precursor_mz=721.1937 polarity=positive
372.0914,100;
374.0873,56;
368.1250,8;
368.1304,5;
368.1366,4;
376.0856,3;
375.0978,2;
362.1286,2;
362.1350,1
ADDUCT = [2M+Na]+
FORMULA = C17H20ClN3OS
PRECURSOR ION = C34H40Cl2N6NaO2S2+
INSTRUMENT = Bruker timsTOF Pro 2
COLLISION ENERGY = 20/40/60 eV combined
CCS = 271.0
